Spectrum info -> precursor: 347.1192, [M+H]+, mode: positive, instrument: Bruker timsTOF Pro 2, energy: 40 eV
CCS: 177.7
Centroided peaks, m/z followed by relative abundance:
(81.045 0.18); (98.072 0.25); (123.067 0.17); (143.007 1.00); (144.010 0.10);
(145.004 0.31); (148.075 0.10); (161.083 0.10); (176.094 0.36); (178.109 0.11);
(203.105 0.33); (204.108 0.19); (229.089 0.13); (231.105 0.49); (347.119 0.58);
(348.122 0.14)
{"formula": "C16H16ClFN6", "smiles": "Cc1cc(N)n(-c2cc(N(C)Cc3c(F)cccc3Cl)ncn2)n1"}
